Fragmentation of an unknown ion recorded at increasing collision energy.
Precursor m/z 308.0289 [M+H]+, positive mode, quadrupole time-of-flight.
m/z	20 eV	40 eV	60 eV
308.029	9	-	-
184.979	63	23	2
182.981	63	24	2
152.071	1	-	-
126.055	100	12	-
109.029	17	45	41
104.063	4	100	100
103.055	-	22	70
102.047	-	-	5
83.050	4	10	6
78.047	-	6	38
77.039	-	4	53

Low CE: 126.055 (C6H8NO2+) most intense. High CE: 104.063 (C8H8+) most intense.
{"fragments": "182.981 C8H8Br+, 126.055 C6H8NO2+, 109.029 C6H5O2+, 104.063 C8H8+, 103.055 C8H7+, 78.047 C6H6+, 77.039 C6H5+", "formula": "C14H14BrNO2", "smiles": "Cc1occc1C(=O)NC(C)c1ccccc1Br"}
